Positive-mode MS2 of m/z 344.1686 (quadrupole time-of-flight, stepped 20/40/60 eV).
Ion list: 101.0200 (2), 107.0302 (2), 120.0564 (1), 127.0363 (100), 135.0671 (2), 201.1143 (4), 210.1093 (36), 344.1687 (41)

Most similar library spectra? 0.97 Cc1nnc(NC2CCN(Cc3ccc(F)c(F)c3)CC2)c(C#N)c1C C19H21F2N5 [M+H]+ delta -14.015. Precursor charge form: [M+H]+. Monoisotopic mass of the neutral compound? 343.1609. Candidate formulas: C18H19F2N5 (+1.4 ppm), C11H22N9O2P (-6.1 ppm), C10H20F3N7O3 (+9.8 ppm); 47 CHNOPSFCl formulas within 10 ppm. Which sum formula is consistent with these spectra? C18H19F2N5. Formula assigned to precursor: C18H20F2N5+. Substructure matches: tertiary amine, benzene ring, piperidine, aryl fluoride. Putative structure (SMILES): Fc1ccc(CN2CCC(Nc3ncnn4cccc34)CC2)cc1F.
